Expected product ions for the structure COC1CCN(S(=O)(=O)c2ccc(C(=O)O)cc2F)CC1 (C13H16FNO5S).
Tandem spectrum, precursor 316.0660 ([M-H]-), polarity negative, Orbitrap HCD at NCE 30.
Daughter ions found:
(138.9855 3);
(157.9838 6);
(158.9916 5);
(178.0538 6);
(220.0433 3);
(240.0496 2);
(252.0695 11);
(270.0799 100);
(272.0759 5);
(316.0656 3)
